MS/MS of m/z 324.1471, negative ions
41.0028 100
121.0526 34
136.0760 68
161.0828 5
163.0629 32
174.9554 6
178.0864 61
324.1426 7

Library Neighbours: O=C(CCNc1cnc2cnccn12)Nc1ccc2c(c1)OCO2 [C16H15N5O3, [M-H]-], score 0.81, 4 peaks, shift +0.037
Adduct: [M-H]-
Candidate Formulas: C17H19N5O2 (+1.5 ppm), C14H20FN5O3 (-2.0 ppm), C13H24FNO7 (+2.1 ppm), C16H24ClN3O2 (-4.1 ppm); 15 CHNOPSFCl formulas within 5 ppm
Formula: C17H19N5O2
Precursor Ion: C17H18N5O2-
Fragments: 161.0828 C8H9N4-, 41.0028 C2HO-
Name: 3-({IMIDAZO[1,2-A]PYRAZIN-3-YL}AMINO)-N-(4-METHOXY-2-METHYLPHENYL)PROPANAMIDE
Smiles: COc1ccc(NC(=O)CCNc2cnc3cnccn23)c(C)c1
Instrument: Orbitrap ID-X
Collision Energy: NCE 30
